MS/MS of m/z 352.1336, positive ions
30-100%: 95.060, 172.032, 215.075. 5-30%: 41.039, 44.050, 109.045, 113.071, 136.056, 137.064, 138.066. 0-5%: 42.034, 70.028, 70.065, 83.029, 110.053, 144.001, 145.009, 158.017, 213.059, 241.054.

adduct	[M+H]+
neutral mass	351.1262
candidate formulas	C16H19ClFN5O (+0.3 ppm), C13H20ClF2N5O2 (-2.9 ppm), C8H17F4N7O4 (-4.2 ppm); 39 CHNOPSFCl formulas within 5 ppm
formula	C16H19ClFN5O
precursor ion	C16H20ClFN5O+
smiles	n1[nH]c(C)cc1CNC(=O)N1CCN(c2ccc(F)cc2Cl)CC1
instrument	Orbitrap ID-X, MSn scans merged into one pseudo-MS2
collision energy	stepped or merged NCE 15/20/30/40/60
